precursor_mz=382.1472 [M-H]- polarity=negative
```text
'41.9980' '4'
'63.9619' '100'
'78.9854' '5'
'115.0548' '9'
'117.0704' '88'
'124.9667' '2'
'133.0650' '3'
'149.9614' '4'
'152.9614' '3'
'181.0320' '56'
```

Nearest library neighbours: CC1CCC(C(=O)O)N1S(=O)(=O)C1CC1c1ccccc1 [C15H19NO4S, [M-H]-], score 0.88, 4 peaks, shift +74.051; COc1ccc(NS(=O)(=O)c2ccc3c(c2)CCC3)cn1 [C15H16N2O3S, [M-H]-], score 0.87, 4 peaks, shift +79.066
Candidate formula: C22H25NO3S
List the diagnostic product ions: 41.9980 = cyanate
DBE: 11
Top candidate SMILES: Cc1cccc(C2(NC(=O)C3CCS(=O)(=O)c4ccccc43)CCCC2)c1
Instrument: Orbitrap ID-X
CE: NCE 60
